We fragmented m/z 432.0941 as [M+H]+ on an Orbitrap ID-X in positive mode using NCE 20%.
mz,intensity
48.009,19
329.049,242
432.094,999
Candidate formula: C21H19ClFN3O2S
Write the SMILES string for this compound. c1(Nc2ccc(OC)c(Cl)c2)c(C(=O)N2CCSCC2)cnc2ccc(F)cc12
